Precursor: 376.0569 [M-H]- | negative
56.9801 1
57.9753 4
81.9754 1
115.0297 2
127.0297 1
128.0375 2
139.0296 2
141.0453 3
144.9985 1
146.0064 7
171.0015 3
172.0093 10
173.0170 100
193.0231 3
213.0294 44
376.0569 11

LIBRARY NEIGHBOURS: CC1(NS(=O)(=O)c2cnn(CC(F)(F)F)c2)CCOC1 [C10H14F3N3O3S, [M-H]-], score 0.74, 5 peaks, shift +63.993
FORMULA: C17H13F2N3O3S
FRAGMENTS: 213.0294 C9H7F2N2S-
RDBE: 12
SMILES: Cc1cc(C(F)F)nc2sc(C(=O)Nc3ccc4c(c3)OCO4)c(N)c12
NAME: 3-amino-N-(1,3-benzodioxol-5-yl)-6-(difluoromethyl)-4-methylthieno[2,3-b]pyridine-2-carboxamide
INSTRUMENT: Orbitrap ID-X, MSn scans merged into one pseudo-MS2
COLLISION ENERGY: merged NCE 20/30/40/60
